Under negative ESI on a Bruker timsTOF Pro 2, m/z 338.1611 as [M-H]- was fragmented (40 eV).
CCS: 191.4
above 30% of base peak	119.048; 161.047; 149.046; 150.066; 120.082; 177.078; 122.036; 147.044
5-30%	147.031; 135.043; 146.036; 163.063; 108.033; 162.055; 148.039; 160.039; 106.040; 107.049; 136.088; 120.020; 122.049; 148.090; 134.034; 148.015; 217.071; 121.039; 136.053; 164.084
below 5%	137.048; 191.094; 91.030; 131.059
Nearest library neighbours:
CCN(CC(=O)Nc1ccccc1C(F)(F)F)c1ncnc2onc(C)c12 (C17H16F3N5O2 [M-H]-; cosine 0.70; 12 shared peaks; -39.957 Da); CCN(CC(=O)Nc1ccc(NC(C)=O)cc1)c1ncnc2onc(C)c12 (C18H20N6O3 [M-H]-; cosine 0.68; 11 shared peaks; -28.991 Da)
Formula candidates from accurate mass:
C13H21F4N5O (+0.5 ppm), C18H21N5O2 (-3.4 ppm), C15H30FNO2S2 (-5.4 ppm), C15H24F3NO4 (+7.8 ppm), C21H25NOS (+7.9 ppm); 31 CHNOPSFCl formulas within 10 ppm
Which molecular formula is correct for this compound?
C18H21N5O2
Compound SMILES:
CCN(CC(=O)Nc1c(C)cccc1C)c1ncnc2onc(C)c12
